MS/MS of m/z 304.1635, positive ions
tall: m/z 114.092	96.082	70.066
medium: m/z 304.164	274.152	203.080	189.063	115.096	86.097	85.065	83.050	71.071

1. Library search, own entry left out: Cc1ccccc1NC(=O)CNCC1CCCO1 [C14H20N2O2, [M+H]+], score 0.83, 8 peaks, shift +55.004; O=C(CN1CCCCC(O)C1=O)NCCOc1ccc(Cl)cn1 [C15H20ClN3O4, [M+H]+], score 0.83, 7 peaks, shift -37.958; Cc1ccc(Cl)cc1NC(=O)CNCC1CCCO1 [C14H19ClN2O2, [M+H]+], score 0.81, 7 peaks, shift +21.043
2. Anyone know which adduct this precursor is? [M+H]+
3. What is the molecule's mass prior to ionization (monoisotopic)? 303.1558
4. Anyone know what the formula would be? C14H20F3N3O
5. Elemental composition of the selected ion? C14H21F3N3O+
6. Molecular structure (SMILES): CC1OCCC1NCC1CCc2nc(C(F)(F)F)cn2C1
7. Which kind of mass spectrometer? Bruker timsTOF Pro 2
8. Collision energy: 40 eV
9. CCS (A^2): 168.4
